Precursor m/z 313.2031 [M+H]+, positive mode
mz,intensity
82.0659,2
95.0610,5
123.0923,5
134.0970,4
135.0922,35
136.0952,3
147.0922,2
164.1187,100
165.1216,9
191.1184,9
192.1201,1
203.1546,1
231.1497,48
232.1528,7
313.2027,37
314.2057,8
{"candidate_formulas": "C15H25FN4O2 (-1.1 ppm), C18H24N4O (+2.6 ppm), C16H29N2O2P (-2.7 ppm), C8H22F2N10O (+3.9 ppm); 19 CHNOPSFCl formulas within 10 ppm", "formula": "C18H24N4O", "precursor_ion": "C18H25N4O+", "smiles": "Cc1cc(C)cc(NC(=O)CN2CCCC2c2ccnn2C)c1", "instrument": "Bruker timsTOF Pro 2", "collision_energy": "20 eV", "ccs": "177.8"}
